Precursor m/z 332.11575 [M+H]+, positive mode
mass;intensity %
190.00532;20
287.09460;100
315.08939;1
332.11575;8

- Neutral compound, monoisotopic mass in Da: 331.1088
- What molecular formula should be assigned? C17H18ClN3O2
- Top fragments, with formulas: 287.09460 C16H16ClN2O+; 190.00532 C10H5ClNO+
- What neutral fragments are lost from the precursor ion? CH3NO (formamide (or NH3 + CO)) to 287.09460
- Propose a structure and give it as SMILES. Clc1ccc(C(=O)NC2(C(N)=O)CCCCC2)c2cccnc12
- MS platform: Orbitrap ID-X
- Which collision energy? NCE 30%
